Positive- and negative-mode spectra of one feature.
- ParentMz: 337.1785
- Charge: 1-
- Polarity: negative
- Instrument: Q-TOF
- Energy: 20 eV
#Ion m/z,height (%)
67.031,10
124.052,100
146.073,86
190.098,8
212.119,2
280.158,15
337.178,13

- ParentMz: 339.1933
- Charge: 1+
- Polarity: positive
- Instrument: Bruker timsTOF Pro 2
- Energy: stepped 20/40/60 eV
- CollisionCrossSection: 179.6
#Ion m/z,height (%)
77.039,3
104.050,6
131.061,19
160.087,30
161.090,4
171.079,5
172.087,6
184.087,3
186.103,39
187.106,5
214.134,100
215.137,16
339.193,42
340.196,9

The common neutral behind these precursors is 338.1858 from 337.1785 as [M-H]-, 338.1860 from 339.1933 as [M+H]+.
FORMULA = C18H22N6O
FRAGMENTS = from the [M+H]+ precursor, 214.134 C13H16N3+, 186.103 C11H12N3+, 160.087 C9H10N3+, 131.061 C8H7N2+, 104.050 C7H6N+
SMILES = CNC(=O)c1ccn(C2CCCN(c3cc(C)nc(C)c3C#N)C2)n1
